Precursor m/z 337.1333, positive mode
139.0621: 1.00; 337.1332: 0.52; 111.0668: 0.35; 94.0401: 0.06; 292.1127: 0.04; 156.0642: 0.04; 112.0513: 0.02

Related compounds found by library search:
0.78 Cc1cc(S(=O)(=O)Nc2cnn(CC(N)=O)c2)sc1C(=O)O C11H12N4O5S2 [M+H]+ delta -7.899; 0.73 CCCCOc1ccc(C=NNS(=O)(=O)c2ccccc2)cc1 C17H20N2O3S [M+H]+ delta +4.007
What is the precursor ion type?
[M+H]+
Formula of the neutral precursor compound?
C15H20N4O3S
Key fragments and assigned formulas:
292.1127 C14H18N3O2S+; 139.0621 C5H7N4O+; 111.0668 C4H7N4+; 94.0401 C4H4N3+
IHD?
8
Report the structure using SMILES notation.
Cc1cc(C)c(C)c(S(=O)(=O)Nc2cnn(CC(N)=O)c2)c1C
Which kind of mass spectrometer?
Bruker timsTOF Pro 2
Collision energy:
20 eV
Collision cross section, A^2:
184.4
